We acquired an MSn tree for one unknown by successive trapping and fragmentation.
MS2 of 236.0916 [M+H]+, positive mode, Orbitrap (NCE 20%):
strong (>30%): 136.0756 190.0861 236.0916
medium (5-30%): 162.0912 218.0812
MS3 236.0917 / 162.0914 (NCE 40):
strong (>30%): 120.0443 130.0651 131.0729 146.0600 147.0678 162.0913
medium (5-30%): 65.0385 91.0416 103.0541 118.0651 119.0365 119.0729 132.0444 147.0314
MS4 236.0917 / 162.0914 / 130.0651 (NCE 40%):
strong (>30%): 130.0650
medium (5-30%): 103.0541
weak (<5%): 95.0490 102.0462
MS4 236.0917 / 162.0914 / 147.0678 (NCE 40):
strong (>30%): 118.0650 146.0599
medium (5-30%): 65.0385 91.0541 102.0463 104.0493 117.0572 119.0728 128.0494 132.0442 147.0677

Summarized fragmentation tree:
C12H14NO4+, minus C2H2O3 gives C10H12NO+, minus CH4O gives C9H8N+
C12H14NO4+, minus C2H2O3 gives C10H12NO+, minus CH3 gives C9H9NO+
1. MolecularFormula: C12H13NO4
2. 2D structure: C1(C(=O)O)CC(=O)N(c2ccccc2OC)C1
